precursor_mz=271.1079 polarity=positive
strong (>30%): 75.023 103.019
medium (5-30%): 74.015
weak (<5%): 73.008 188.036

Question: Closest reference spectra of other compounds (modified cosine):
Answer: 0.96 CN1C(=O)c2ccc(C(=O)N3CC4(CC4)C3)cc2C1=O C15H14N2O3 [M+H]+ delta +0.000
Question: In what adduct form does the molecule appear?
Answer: [M+H-H2O]+
Question: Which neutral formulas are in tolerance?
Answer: C15H16N2O4 (+0.6 ppm), C8H16N8O2S (-1.8 ppm), C10H17ClN6O2 (+3.6 ppm), C16H12N6 (-4.0 ppm), C13H15F3N2O2 (+9.1 ppm); 38 CHNOPSFCl formulas within 10 ppm
Question: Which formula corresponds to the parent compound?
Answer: C15H16N2O4
Question: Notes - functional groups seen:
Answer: amide; imide; alcohol; benzene ring
Question: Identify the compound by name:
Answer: 2-methyl-1,3-dioxo-N-[(1r,3s)-3-hydroxy-3-methylcyclobutyl]-2,3-dihydro-1H-isoindole-5-carboxamide
Question: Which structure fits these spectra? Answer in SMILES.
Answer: CN1C(=O)c2ccc(C(=O)NC3CC(C)(O)C3)cc2C1=O
Question: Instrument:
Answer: Bruker timsTOF Pro 2
Question: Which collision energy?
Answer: 60 eV
Question: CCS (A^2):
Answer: 164.9
